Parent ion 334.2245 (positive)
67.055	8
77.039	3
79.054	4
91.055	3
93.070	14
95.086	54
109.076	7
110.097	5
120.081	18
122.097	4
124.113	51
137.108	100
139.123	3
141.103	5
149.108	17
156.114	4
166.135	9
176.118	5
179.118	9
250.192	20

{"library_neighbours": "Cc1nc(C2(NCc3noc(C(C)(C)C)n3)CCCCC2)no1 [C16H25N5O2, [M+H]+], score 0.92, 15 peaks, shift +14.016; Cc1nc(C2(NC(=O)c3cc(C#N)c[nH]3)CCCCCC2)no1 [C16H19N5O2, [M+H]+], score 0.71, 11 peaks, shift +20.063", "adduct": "[M+H]+", "formula": "C17H27N5O2", "fragments": "137.108 C8H13N2+, 124.113 C8H14N+, 95.086 C7H11+", "smiles": "Cc1nc(C2(NCc3noc(C(C)(C)C)n3)CCCCCC2)no1", "instrument": "Bruker timsTOF Pro 2", "collision_energy": "40 eV", "ccs": "186.5"}
